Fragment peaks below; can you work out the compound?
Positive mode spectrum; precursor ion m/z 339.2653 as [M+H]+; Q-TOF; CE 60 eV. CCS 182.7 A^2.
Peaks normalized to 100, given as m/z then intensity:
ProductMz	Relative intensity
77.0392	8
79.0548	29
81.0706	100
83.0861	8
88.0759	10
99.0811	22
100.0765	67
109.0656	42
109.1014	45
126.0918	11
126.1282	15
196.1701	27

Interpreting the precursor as [M+H]+ gives M = 339.2653 - 1.0073, i.e. 338.2580 Da.
Mass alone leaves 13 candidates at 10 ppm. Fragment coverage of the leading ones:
C12H34N8OS +1.2 ppm, 32%
C19H34N2O3 +3.2 ppm, 100%
C17H31FN6 -4.1 ppm, 66%
C13H35N6O2P +6.2 ppm, 32%
C24H34O -8.7 ppm, 66%
Result: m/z 100.0765 explained (C5H10NO+, C19H34N2O3); not explained (C24H34O).
Best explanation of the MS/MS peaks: C19H34N2O3 (+3.2 ppm, RDBE 4).
Main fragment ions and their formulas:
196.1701 C12H22NO+, loss of C7H13NO2
126.1282 C8H16N+, loss of C11H19NO3
126.0918 C7H12NO+, loss of C12H23NO2
109.1014 C8H13+, loss of C11H22N2O3
109.0656 C7H9O+, loss of C12H26N2O2
100.0765 C5H10NO+, loss of C14H25NO2; methylene-morpholinium
99.0811 C6H11O+, loss of C13H24N2O2
81.0706 C6H9+, loss of C13H26N2O3
79.0548 C6H7+, loss of C13H28N2O3
Verdict: O=C(NCC1(CN2CCOCC2)CCCCC1)C1(O)CCCCC1 (formula C19H34N2O3).
